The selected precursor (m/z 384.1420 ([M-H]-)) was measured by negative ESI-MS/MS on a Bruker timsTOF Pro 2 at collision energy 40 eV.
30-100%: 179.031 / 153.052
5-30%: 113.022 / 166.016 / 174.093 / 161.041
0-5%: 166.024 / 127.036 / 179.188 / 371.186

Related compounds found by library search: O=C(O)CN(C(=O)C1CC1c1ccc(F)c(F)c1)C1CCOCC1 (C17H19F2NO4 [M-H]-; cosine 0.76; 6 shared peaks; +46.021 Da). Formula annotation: C22H21F2NO3. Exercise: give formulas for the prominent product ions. 179.031 C10H5F2O-, 174.093 C11H12NO-, 161.041 C10H6FO-, 153.052 C9H7F2-, 113.022 C6H3F2-. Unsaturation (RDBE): 12. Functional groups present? carboxylic acid, amide, benzene ring, piperidine, aryl fluoride. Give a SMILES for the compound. O=C(C1CC1c1ccc(F)c(F)c1)N1CCC(C(=O)O)(c2ccccc2)CC1.
